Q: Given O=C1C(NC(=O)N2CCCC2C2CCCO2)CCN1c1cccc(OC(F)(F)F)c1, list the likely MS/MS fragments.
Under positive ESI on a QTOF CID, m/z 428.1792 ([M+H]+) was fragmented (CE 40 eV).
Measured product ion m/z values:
[70.065,0.035],[82.065,0.035],[111.081,0.035],[123.081,0.065],[124.112,0.068],[140.108,1.000],[142.123,0.253],[168.102,0.131]
CCS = 199.0
